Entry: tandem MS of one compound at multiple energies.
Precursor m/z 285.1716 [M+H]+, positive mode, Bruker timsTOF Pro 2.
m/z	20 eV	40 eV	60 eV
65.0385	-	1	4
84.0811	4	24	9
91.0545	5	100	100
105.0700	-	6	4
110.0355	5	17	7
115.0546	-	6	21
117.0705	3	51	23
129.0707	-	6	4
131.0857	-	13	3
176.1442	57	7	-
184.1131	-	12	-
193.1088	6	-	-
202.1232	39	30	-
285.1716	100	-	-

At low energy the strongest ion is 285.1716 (C16H21N4O+), but at high energy 91.0545 (C7H7+) outgrows it.
Q: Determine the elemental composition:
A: C16H20N4O
Q: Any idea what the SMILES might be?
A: [nH]1cc(NC(=O)N2CCCCC2Cc2ccccc2)cn1
Q: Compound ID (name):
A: 2-benzyl-N-(1H-pyrazol-4-yl)piperidine-1-carboxamide
